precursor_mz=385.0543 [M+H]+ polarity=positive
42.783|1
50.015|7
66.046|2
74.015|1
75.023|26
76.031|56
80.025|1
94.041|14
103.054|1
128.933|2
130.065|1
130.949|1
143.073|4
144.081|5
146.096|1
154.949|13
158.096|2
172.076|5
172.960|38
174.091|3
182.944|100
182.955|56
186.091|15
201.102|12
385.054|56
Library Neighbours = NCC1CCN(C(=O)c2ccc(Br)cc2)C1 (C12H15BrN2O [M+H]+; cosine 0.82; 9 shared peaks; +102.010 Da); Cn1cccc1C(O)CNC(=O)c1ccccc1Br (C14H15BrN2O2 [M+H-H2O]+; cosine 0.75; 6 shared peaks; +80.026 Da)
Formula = C19H17BrN2O2
Fragments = 186.091 C12H12NO+, 182.944 C7H4BrO+, 94.041 C6H6O+, 76.031 C6H4+, 75.023 C6H3+
Class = Benzene and substituted derivatives
Smiles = CN1C(=O)C2(CCN(C(=O)c3cccc(Br)c3)C2)c2ccccc21
Instrument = Orbitrap ID-X, MSn scans merged into one pseudo-MS2
Collision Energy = NCE 20/30/40/60 merged
